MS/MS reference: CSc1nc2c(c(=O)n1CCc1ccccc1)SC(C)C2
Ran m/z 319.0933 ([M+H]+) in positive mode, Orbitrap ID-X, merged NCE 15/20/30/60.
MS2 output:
79.054:13[C6H7+] 95.049:4 103.054:9[C8H7+] 105.070:100[C8H9+] 180.984:4 215.031:6[C8H11N2OS2+] 240.988:6 319.093:79[C16H19N2OS2+]
